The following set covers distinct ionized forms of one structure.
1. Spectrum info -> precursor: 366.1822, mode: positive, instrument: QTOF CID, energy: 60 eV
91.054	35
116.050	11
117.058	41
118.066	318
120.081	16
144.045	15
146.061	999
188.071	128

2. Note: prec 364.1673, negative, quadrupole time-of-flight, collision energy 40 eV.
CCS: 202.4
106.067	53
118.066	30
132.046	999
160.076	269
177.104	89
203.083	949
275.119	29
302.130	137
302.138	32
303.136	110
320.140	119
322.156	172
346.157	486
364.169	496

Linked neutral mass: 365.1749 from 366.1822 as [M+H]+, 365.1746 from 364.1673 as [M-H]-
Write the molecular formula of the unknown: C21H23N3O3
Fragment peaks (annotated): from the [M-H]- precursor, 346.157 C21H20N3O2-; 322.156 C19H20N3O2-; 203.083 C11H11N2O2-; 160.076 C10H10NO-; 132.046 C8H6NO-
Compound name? 1-acetyl-N-[5-(ethylcarbamoyl)-2-methylphenyl]-2,3-dihydro-1H-indole-5-carboxamide
SMILES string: C(C)(=O)N1CCc2cc(C(=O)Nc3cc(C(=O)NCC)ccc3C)ccc21
